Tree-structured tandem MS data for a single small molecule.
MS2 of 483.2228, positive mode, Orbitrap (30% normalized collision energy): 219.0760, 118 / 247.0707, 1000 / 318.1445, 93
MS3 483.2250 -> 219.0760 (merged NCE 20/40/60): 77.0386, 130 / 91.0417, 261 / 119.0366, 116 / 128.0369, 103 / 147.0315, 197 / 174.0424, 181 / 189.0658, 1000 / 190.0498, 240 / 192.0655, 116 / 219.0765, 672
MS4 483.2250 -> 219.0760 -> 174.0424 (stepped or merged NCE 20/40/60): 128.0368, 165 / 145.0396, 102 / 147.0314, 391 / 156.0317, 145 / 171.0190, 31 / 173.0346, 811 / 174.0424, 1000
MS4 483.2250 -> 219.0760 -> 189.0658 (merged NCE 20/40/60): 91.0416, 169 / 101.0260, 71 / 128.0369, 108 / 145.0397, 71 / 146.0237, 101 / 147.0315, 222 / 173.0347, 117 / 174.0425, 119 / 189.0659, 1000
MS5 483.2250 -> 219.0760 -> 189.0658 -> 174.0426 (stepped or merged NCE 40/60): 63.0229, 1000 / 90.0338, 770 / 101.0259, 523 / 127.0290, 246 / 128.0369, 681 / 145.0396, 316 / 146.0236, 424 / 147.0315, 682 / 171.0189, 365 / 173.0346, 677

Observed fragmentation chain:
C25H31N4O6+ -(C14H20N2O3)-> C11H11N2O3+ -(C2H5O)-> C9H6N2O2+
C25H31N4O6+ -(C14H20N2O3)-> C11H11N2O3+ -(CH2O)-> C10H9N2O2+ -(CH3)-> C9H6N2O2+
adduct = [M+H]+
formula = C25H30N4O6
smiles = COc1cc2ncn(CC(=O)NC(C(=O)NCCc3ccc(O)cc3)C(C)C)c(=O)c2cc1OC
